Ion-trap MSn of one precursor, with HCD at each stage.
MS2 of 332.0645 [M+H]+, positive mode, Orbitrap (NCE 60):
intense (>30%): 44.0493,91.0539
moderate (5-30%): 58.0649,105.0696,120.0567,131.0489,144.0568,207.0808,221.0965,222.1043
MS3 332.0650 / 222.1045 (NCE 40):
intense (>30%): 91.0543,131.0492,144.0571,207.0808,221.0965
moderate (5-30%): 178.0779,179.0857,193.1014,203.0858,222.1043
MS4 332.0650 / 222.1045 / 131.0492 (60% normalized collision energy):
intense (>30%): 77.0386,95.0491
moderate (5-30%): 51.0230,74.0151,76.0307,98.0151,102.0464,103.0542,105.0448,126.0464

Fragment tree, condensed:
C17H19BrNO+, minus CH5BrN gives C16H14O+, minus C7H7 gives C9H7O+
{"formula": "C17H18BrNO", "smiles": "CN1CCc2cc(Br)c(O)cc2C(c2ccccc2)C1"}
